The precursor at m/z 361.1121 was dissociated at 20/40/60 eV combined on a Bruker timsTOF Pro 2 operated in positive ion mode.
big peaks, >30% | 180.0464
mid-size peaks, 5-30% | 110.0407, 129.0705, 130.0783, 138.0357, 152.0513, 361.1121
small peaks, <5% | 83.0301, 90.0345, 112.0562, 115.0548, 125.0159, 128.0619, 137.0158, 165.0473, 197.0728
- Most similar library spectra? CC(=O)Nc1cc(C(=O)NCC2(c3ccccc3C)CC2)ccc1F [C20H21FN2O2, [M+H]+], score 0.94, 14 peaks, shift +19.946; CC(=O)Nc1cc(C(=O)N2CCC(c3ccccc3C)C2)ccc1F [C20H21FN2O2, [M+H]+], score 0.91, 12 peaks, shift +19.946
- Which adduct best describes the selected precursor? [M+H]+
- what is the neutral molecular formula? C19H18ClFN2O2
- Annotate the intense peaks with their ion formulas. 180.0464 C9H7FNO2+, 138.0357 C7H5FNO+, 110.0407 C6H5FN+
- Connectivity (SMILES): CC(=O)Nc1cc(C(=O)NCC2(c3cccc(Cl)c3)CC2)ccc1F
